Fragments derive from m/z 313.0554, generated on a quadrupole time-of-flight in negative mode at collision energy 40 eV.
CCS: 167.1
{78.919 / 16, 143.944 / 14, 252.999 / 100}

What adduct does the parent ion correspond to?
[M-H]-
Which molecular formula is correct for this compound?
C13H19BrN2O2
Peak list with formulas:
252.999 C10H10BrN2O-; 143.944 C4H3BrN-; 78.919 Br-
Anyone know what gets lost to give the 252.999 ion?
C3H8O
Index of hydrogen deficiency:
5
Which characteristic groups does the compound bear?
amide; piperidine; aryl bromide
Predicted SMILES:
CCCOC1CCCN(C(=O)c2cc(Br)c[nH]2)C1
